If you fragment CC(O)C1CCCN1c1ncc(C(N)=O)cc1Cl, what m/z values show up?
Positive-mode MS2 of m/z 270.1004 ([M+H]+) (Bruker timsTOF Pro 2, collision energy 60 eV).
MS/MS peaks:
strong (>30%): 76.0187 [C5H2N+] 111.9957 [C5H3ClN+] 127.0066 [C5H4ClN2+] 139.0066 [C6H4ClN2+] 184.0283 [C7H7ClN3O+]
medium (5-30%): 77.0394 [C6H5+] 96.0814 [C6H10N+] 99.9952 103.0303 141.0224 [C6H6ClN2+] 143.0609 [C9H7N2+] 151.0064 [C7H4ClN2+] 155.0018 [C6H4ClN2O+] 165.0214 [C8H6ClN2+] 167.0019 [C7H4ClN2O+] 179.0373 [C9H8ClN2+] 191.0384 [C10H8ClN2+] 196.0275 [C8H7ClN3O+] 208.0282 [C9H7ClN3O+] 236.0606 [C11H11ClN3O+]
